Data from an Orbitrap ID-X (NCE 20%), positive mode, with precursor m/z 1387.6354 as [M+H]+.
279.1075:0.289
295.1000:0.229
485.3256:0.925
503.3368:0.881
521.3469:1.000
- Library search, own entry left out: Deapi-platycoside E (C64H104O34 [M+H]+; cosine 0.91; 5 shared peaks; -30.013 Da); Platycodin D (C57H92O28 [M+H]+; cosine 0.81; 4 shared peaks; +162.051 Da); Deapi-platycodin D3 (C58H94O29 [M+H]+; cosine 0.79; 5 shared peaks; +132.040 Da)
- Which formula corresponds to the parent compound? C63H102O33
- Compound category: Lipids and lipid-like molecules > Prenol lipids
- Inferred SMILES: C1(O)C(O)C(COC2OC(CO)C(O)C(O)C2O)OC(OC2C(O)CC3(C)C(CCC4(C)C3CC=C3C5CC(C)(C)CCC5(C(=O)OC5OCC(O)C(O)C5OC5OC(C)C(OC6OCC(O)C(OC7OCC(O)(CO)C7O)C6O)C(O)C5O)C(O)CC34C)C2(CO)CO)C1O
- What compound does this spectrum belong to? platycodin D3
- Which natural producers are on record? Platycodon grandiflorus
